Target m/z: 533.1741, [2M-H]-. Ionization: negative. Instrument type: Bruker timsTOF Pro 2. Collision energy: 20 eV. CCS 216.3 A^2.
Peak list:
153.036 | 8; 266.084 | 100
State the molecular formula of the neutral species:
C13H14FNO4
Functional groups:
carboxylic acid; amide; benzene ring; morpholine; aryl fluoride
What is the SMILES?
Cc1cc(C(=O)N2CCOCC2C(=O)O)ccc1F
